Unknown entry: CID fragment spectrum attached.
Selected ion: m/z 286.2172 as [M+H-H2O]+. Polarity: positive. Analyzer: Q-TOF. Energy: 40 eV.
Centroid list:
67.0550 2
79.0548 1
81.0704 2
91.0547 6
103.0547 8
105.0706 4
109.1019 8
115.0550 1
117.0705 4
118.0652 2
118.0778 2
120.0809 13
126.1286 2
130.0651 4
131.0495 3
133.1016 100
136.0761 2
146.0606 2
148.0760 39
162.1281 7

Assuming [M+H-H2O]+, what neutral mass results? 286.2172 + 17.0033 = 303.2205 Da.
7 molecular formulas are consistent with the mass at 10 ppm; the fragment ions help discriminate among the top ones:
C16H30FNO3 -1.6 ppm, 7%
C19H29NO2 +2.2 ppm, 100%
C12H26FN7O +7.3 ppm, 70%
Looks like C19H29NO2 is the answer: fragments fit, +2.2 ppm, RDBE 6.
Which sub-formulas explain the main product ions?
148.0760 C9H10NO+, loss of C10H18
133.1016 C10H13+, loss of C9H15NO
120.0809 C8H10N+, loss of C11H18O
109.1019 C8H13+, loss of C11H15NO
103.0547 C8H7+, loss of C11H21NO
Assign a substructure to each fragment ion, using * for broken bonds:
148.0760 *CNC(=O)Cc1cccc(*)c1
133.1016 *Cc1cccc(C(C)C)c1
109.1019 *CC1(*)CCCC1(C)C
Our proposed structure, CC(C)c1cccc(CC(=O)NCC2(O)CCCC2(C)C)c1, matches the formula C19H29NO2.
